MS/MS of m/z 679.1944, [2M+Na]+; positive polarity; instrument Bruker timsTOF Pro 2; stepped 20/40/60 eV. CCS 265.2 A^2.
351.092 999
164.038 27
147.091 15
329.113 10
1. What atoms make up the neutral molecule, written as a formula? C13H20N4O2S2
2. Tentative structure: c1nc(NS(=O)(=O)c2cn(CC(C)C)cn2)sc1C(C)C
